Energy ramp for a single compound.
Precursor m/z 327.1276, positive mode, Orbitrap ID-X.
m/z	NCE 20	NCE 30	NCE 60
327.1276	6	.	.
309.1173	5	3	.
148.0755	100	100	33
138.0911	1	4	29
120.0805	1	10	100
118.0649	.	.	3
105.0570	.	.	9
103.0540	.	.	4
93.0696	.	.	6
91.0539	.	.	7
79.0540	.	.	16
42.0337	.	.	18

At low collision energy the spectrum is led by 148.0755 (C9H10NO+); at high energy, 120.0805 (C8H10N+) takes over.
{"adduct": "[M+H]+", "fragments": "148.0755 C9H10NO+, 120.0805 C8H10N+, 79.0540 C6H7+, 42.0337 C2H4N+", "formula": "C17H18N4OS", "smiles": "Cc1sc(-c2ccn[nH]2)cc1NC(=O)c1cccc(N(C)C)c1", "name": "3-(DIMETHYLAMINO)-N-[2-METHYL-5-(1H-PYRAZOL-5-YL)THIOPHEN-3-YL]BENZAMIDE"}
